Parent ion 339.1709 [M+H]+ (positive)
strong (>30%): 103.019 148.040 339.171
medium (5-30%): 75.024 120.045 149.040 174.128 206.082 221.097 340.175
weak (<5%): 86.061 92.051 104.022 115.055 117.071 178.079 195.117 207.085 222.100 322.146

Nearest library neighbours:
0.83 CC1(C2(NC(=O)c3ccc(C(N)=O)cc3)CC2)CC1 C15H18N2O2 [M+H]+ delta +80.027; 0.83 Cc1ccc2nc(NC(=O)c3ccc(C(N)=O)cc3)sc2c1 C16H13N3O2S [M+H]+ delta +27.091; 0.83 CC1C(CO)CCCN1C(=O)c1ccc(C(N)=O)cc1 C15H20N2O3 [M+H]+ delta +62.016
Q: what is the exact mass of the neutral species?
338.1630
Formulas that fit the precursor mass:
C20H22N2O3 (+1.7 ppm), C12H26N4O5S (+3.6 ppm), C10H23FN8O2S (-3.7 ppm), C14H24F2N2O5 (-5.0 ppm), C10H20F6N6 (-5.1 ppm); 44 CHNOPSFCl formulas within 10 ppm
Proposed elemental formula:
C20H22N2O3
Note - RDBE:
11
Elucidated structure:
Cc1ccccc1C1CN(C(=O)c2ccc(C(N)=O)cc2)C(C)CO1
Instrument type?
Bruker timsTOF Pro 2
Energy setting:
20/40/60 eV combined
Collision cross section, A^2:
178.1
